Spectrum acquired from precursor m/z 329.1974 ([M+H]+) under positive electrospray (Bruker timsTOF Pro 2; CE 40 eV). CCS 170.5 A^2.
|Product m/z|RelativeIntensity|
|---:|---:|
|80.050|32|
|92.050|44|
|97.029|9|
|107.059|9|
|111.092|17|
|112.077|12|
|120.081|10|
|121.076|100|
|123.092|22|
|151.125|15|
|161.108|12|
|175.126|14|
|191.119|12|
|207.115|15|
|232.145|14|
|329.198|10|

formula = C18H24N4O2
smiles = C(=O)(C1CCOC1c1c(C)nn(C)c1C)N(C)Cc1ccncc1
